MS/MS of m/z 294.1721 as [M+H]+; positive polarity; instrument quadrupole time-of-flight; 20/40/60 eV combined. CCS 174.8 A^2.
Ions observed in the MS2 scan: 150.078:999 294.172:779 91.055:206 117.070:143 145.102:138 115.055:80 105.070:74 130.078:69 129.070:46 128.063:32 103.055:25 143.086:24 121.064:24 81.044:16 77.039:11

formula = C17H19N5
smiles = C1(C)(C)C(Nc2ccc3nnc(C)n3n2)C1c1ccccc1
name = rac-N-[(1R,3S)-2,2-dimethyl-3-phenylcyclopropyl]-3-methyl-[1,2,4]triazolo[4,3-b]pyridazin-6-amine
